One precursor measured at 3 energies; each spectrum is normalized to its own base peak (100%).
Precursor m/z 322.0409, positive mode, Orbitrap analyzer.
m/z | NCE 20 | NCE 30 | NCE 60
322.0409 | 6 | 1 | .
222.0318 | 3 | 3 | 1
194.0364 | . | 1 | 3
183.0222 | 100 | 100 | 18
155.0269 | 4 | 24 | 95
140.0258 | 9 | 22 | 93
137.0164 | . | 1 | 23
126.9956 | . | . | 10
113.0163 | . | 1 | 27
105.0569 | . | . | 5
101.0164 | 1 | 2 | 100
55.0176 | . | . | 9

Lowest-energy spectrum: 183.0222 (C7H7N2O2S+) on top. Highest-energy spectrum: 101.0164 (C3H5N2S+) on top.
adduct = [M+H]+
formula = C14H12ClN3O2S
name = 1-(3-chlorophenyl)-5-oxo-N-(1,3-thiazol-2-yl)-3-pyrrolidinecarboxamide
smiles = s1ccnc1NC(=O)C1CC(=O)N(c2cccc(Cl)c2)C1
